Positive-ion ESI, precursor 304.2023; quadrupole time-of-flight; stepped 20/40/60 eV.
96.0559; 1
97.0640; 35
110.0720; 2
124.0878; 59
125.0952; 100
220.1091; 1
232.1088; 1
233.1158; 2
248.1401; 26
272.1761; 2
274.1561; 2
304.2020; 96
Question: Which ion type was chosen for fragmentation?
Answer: [M+H]+
Question: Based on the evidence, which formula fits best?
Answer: C17H25N3O2
Question: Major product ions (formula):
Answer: 248.1401 C13H18N3O2+, 124.0878 C6H10N3+, 97.0640 C6H9O+
Question: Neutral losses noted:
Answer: C4H8 (butene) to 248.1401
Question: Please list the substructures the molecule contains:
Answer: methoxy, benzene ring
Question: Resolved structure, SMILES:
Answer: CCn1c(C)nnc1COc1ccc(OC)cc1C(C)(C)C
